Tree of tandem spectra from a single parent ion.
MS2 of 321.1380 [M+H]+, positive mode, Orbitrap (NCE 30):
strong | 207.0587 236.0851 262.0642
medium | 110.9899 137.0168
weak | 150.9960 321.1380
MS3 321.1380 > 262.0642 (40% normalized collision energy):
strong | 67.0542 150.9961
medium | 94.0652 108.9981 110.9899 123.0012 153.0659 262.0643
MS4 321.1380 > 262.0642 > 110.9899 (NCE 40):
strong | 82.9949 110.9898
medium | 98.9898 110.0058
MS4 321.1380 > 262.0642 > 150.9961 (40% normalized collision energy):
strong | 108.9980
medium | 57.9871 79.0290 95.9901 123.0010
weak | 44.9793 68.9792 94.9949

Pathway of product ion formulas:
C15H21N4O2S+ -(C3H9N)-> C12H12N3O2S+ -(C6H9NO)-> C6H3N2OS+
Which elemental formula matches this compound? C15H20N4O2S. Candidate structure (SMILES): CC(C)NC(=O)N1CCCC(c2nnc(-c3cccs3)o2)C1.
